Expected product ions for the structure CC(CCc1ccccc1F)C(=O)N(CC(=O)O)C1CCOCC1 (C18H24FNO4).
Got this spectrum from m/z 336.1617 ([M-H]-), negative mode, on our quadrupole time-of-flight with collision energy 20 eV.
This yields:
high | 336.1619	170.1188	158.0824
mid | 109.0468	86.0617
low | 272.1656	122.0975
